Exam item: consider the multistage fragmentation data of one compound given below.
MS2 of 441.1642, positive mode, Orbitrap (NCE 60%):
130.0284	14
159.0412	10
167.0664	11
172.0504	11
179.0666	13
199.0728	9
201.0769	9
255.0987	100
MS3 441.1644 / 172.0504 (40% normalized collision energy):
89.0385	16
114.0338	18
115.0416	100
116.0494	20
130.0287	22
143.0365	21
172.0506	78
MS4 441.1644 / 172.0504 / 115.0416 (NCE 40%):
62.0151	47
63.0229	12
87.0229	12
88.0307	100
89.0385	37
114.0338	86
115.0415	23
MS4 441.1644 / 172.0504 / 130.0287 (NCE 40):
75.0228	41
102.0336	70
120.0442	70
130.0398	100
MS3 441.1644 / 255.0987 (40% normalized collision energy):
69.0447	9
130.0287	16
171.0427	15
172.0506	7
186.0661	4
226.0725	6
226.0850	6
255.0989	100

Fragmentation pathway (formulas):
C22H20F3N6O+, minus C10H9F3 gives C12H11N6O+
1. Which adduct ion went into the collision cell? [M+H]+
2. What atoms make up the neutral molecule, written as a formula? C22H19F3N6O
3. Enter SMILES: Cn1c(-c2n[nH]c(=O)c3ccccc23)nnc1N1CCC(c2ccc(C(F)(F)F)cc2)C1
